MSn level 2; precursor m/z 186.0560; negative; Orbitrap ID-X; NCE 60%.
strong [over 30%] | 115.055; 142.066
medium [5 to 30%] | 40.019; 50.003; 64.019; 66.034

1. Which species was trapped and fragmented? [M-H]-
2. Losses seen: CO2 (carbon dioxide) to 142.066
3. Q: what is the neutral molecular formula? C11H9NO2
4. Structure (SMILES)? O=C(O)c1[nH]ccc1-c1ccccc1
